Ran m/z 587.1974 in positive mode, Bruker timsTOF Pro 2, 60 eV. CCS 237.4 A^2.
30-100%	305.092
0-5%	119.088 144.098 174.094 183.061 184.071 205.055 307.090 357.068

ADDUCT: [2M+Na]+
NEUTRAL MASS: 282.1038
FORMULA: C13H18N2O3S
SMILES: CC#CCNc1ccc(S(=O)(=O)N(C)C)c(OC)c1
